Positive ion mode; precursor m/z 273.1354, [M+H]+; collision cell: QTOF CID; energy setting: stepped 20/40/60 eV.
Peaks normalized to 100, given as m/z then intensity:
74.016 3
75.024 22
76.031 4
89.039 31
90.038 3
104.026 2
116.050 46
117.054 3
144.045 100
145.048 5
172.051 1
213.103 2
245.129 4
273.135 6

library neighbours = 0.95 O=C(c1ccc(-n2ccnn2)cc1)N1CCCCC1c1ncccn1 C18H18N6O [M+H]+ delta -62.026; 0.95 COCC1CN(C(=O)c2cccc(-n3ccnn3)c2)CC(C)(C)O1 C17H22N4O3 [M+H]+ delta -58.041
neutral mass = 272.1273
formula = C14H16N4O2
precursor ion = C14H17N4O2+
fragments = 144.045 C9H6NO+, 116.050 C8H6N+, 89.039 C7H5+, 75.024 C6H3+, 74.016 C6H2+
smiles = COC1CCN(C(=O)c2cccc(-n3ccnn3)c2)C1
